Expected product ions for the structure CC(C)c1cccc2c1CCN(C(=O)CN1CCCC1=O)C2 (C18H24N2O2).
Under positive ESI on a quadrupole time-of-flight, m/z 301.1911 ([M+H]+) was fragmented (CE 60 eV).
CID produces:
68.0497 = 3
69.0339 = 14
70.0657 = 36
91.0548 = 3
98.0604 = 100
105.0701 = 5
115.0540 = 3
119.0857 = 4
129.0701 = 4
131.0862 = 4
147.1169 = 2
Ion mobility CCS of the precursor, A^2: 178.7
